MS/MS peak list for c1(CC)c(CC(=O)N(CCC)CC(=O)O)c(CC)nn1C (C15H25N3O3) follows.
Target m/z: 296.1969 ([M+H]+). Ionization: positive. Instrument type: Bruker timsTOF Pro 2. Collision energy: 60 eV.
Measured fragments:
151.123[999] = C9H15N2+
123.092[678] = C7H11N2+
136.100[392] = C8H12N2+
135.092[377] = C8H11N2+
121.076[249] = C7H9N2+
96.081[124] = C6H10N+
95.061[101]
82.066[83] = C5H8N+
109.076[79] = C6H9N2+
70.066[73] = C4H8N+
108.069[72] = C6H8N2+
94.065[66] = C6H8N+
108.081[59] = C7H10N+
80.050[56] = C5H6N+
81.058[42] = C5H7N+
107.061[37] = C6H7N2+
95.073[25] = C6H9N+
77.039[25]
179.118[22] = C10H15N2O+
68.050[21] = C4H6N+
